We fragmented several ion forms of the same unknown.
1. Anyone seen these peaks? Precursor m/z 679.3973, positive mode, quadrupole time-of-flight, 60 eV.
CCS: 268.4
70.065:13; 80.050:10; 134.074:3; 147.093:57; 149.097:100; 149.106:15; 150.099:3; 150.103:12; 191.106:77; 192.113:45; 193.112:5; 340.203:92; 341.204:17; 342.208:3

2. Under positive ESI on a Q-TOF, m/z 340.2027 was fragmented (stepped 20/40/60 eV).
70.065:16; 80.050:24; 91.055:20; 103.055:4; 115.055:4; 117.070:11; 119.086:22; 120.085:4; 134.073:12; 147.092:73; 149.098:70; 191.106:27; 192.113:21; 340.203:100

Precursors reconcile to 339.1950 from 679.3973 as [2M+H]+; 339.1954 from 340.2027 as [M+H]+.
1. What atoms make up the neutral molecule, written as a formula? C20H25N3O2
2. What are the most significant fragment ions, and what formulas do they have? from the [M+H]+ precursor, 192.113 C10H14N3O+; 149.098 C10H13O+; 147.092 C9H11N2+; 119.086 C9H11+; 80.050 C5H6N+
3. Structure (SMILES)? COc1ccc(C)cc1C(C)NC(=O)N1CCCC1c1ccncc1
